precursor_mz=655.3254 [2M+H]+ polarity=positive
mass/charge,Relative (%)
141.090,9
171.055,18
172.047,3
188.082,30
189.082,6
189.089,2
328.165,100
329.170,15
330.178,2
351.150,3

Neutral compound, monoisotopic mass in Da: 327.1583
Formula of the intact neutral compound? C18H21N3O3
Which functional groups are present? ester, amide, methoxy, benzene ring, imidazole
Structure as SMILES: C1(C(=O)OC)CCC(NC(=O)c2cn(-c3ccccc3)cn2)CC1
MS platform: Bruker timsTOF Pro 2
CE: 40 eV
Collision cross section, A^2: 268.6
